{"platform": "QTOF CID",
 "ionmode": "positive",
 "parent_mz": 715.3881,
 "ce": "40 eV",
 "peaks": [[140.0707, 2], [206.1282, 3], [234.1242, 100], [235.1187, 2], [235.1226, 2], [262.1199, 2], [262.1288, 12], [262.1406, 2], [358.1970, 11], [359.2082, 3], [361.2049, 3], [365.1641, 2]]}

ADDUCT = [2M+H]+
NEUTRAL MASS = 357.1913
PRECURSOR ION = C34H47N14O4+
FRAGMENTS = 262.1288 C12H16N5O2+, 234.1242 C12H16N3O2+
FORMULA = C17H23N7O2
RDBE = 10
GROUPS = amide, lactam, pyrazole
SMILES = CCN1C(=O)CC(C(=O)N2CCn3ncnc3C2)C1c1cnn(C)c1C
